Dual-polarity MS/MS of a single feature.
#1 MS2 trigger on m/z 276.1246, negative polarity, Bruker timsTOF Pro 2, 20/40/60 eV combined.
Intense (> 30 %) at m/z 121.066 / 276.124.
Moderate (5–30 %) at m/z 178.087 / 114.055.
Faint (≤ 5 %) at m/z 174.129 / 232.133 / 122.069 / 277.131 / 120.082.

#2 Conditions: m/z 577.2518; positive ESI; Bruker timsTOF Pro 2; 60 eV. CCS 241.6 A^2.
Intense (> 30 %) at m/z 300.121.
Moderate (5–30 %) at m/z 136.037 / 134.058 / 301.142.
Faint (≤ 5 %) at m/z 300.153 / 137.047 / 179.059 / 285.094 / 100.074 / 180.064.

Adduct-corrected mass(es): 277.1319 from 276.1246 as [M-H]-, 277.1313 from 577.2518 as [2M+Na]+.
{"formula": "C15H19NO4", "fragments": "from the [2M+Na]+ precursor, 300.121 C15H19NNaO4+, 137.047 C7H7NO2+, 136.037 C5H7NNaO2+, 134.058 C6H9NNaO+", "smiles": "Cc1cccc(C)c1OCC(=O)N1CCC(C(=O)O)C1", "name": "1-[2-(2,6-dimethylphenoxy)acetyl]pyrrolidine-3-carboxylic acid"}
